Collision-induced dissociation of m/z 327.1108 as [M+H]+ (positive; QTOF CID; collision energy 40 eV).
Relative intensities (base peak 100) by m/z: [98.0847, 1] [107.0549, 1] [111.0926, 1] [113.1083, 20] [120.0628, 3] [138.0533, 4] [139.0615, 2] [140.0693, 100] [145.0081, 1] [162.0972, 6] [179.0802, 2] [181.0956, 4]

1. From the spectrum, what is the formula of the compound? C11H17F3N4O2S
2. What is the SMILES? CC(N1CCN(S(=O)(=O)c2ccnn2C)CC1)C(F)(F)F
